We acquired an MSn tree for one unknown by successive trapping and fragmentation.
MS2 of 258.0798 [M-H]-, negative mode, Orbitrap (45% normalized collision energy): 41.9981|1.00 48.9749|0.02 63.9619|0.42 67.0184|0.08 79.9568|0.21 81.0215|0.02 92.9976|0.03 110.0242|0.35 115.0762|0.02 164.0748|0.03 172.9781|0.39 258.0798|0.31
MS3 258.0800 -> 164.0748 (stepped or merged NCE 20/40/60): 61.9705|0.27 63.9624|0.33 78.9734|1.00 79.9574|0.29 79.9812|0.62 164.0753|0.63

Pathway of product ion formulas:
C11H16NO4S- -(C5H2O2)-> C6H14NO2S-
{"formula": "C11H17NO4S", "smiles": "CCC(CC)CS(=O)(=O)NC(=O)c1ccco1"}
